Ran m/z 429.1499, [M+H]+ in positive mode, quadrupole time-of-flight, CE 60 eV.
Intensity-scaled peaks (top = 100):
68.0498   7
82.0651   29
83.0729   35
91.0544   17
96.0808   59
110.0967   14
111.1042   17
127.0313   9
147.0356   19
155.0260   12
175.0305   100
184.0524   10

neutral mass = 428.1415
fragments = 175.0305 C9H4FN2O+, 147.0356 C8H4FN2+, 96.0808 C6H10N+, 83.0729 C5H9N+, 82.0651 C5H8N+
formula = C22H22ClFN4O2
rdbe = 13
smiles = c1cnc2cc(F)c(C(=O)NC3CCN(CCOc4ccc(Cl)cc4)CC3)cc2n1
name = N-{1-[2-(4-chlorophenoxy)ethyl]piperidin-4-yl}-7-fluoroquinoxaline-6-carboxamide
